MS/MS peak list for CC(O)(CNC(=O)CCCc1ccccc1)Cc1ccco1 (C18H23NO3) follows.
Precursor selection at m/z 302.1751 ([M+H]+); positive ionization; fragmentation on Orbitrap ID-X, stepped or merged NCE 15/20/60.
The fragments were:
TALL (above 30% of base peak): [81.0332, 91.0539, 93.0695, 121.0646, 147.0802, 284.1646]
MEDIUM (5-30%): [70.0649, 95.0488, 129.0695, 138.0912, 176.1070]
SHORT (below 5%): [103.0538, 220.1333]
